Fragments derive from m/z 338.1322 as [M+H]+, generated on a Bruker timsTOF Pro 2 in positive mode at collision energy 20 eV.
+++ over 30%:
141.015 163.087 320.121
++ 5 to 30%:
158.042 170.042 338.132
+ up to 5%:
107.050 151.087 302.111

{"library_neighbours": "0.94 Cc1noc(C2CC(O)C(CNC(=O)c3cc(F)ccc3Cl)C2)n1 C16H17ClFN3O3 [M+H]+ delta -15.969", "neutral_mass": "337.1238", "formula": "C16H17F2N3O3", "precursor_ion": "C16H18F2N3O3+", "fragments": "320.121 C16H16F2N3O2+, 158.042 C7H6F2NO+, 141.015 C7H3F2O+", "neutral_losses": "H2O (water) to 320.121", "rdbe": "9", "smiles": "Cc1noc(C2CC(O)C(CNC(=O)c3ccc(F)cc3F)C2)n1"}
